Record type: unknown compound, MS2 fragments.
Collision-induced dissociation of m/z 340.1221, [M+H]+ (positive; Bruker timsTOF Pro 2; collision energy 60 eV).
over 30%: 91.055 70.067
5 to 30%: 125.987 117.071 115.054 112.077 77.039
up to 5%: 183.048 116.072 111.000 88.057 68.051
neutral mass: 339.1140
precursor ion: C16H22NO5S+
fragments: 183.048 C9H11O2S+; 117.071 C9H9+; 112.077 C6H10NO+; 91.055 C7H7+; 77.039 C6H5+; 70.067 C4H8N+
diagnostic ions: 91.055 = benzyl/tropylium; 77.039 = phenyl; 70.067 = pyrrolinium (proline/pyrrolidine immonium)
formula: C16H21NO5S
rdbe: 7
groups: carboxylic acid, amide, benzene ring, pyrrolidine
smiles: c1cccc(CCCS(=O)(=O)CC(=O)N2CCCC2C(=O)O)c1
name: 1-[2-(3-phenylpropanesulfonyl)acetyl]pyrrolidine-2-carboxylic acid
